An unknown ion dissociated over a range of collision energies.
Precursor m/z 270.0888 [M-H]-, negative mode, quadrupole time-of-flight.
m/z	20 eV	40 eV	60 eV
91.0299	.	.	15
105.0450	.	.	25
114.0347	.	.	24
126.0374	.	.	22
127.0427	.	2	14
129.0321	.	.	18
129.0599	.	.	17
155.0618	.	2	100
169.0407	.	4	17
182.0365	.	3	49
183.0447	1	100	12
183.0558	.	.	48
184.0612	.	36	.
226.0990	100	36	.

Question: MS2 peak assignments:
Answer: 226.0990 C13H12N3O-, 182.0365 C10H4N3O-, 169.0407 C10H5N2O-
Question: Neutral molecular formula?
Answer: C14H13N3O3
Question: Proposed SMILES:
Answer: CC(C)n1ncc2c(C(=O)O)cc(-c3ccco3)nc21
